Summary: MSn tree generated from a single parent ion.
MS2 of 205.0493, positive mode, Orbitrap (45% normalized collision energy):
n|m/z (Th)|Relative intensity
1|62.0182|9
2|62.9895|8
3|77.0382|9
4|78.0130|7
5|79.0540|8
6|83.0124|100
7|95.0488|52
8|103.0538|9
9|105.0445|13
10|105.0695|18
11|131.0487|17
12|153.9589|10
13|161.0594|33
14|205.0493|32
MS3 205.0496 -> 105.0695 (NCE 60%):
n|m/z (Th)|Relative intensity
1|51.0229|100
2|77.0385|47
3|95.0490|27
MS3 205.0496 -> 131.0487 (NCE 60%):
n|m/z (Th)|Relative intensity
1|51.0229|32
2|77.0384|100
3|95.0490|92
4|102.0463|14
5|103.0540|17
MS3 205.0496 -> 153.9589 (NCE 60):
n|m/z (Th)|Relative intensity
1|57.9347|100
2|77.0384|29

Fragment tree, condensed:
C11H9O4+ -(C2H2O3)-> C9H7O+
Identify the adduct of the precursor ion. [M+H]+
Formula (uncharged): C11H8O4
What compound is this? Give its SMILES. Cc1c(C(=O)O)oc2ccccc2c1=O
